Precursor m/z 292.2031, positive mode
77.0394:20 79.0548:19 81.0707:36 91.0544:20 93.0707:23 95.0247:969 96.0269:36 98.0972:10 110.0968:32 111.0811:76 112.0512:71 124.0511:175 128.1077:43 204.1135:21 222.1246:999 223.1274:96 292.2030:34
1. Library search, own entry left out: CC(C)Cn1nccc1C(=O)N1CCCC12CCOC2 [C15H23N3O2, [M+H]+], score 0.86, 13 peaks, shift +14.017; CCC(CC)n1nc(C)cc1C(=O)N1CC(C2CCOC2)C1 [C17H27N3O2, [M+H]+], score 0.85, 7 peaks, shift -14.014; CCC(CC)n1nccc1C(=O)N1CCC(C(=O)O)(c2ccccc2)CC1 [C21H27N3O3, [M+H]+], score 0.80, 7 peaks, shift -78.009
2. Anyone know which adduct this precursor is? [M+H]+
3. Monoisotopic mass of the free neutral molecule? 291.1947
4. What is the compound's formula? C16H25N3O2
5. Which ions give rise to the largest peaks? 222.1246 C11H16N3O2+, 128.1077 C7H14NO+, 124.0511 C5H6N3O+, 111.0811 C7H11O+, 110.0968 C7H12N+, 95.0247 C4H3N2O+, 81.0707 C6H9+
6. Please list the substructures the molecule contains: amide; pyrazole
7. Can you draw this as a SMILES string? CCC(CC)n1nccc1C(=O)N1CC2(CCOCC2)C1
8. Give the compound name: 2-[1-(pentan-3-yl)-1H-pyrazole-5-carbonyl]-7-oxa-2-azaspiro[3.5]nonane
9. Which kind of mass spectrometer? Bruker timsTOF Pro 2
10. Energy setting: stepped 20/40/60 eV
11. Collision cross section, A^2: 173.5
